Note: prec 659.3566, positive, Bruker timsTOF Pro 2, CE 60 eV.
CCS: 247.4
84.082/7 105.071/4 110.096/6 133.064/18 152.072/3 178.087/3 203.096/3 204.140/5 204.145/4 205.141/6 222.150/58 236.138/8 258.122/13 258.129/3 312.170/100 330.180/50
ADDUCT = [2M+H]+
FORMULA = C18H23N3O3
FRAGMENTS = 330.180 C18H24N3O3+; 312.170 C18H22N3O2+; 222.150 C13H20NO2+
GROUPS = amide; benzene ring; morpholine; pyrazole
SMILES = CC1(C)CN(C(=O)Cc2ccn[nH]2)CC(COc2ccccc2)O1
